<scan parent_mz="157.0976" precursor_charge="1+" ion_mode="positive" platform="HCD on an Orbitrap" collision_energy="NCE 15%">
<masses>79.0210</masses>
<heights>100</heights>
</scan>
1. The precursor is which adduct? [M+H-H2O]+
2. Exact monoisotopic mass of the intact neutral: 174.1004
3. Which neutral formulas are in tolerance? C7H14N2O3 (+2.6 ppm)
4. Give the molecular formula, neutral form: C7H14N2O3
5. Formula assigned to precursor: C7H13N2O2+
6. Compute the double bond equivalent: 2
